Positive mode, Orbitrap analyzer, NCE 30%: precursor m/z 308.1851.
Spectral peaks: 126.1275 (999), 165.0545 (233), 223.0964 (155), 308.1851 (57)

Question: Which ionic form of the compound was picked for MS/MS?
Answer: [M+H]+
Question: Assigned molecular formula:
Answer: C17H25NO4
Question: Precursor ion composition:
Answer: C17H26NO4+
Question: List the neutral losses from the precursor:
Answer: C5H11N (piperidine) to 223.0964
Question: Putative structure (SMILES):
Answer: C(=O)(OC(C)CN1CCCCC1)c1ccc(OC)c(OC)c1
Question: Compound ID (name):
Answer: 1-methyl-2-(1-piperidinyl)ethyl 3,4-dimethoxybenzoate
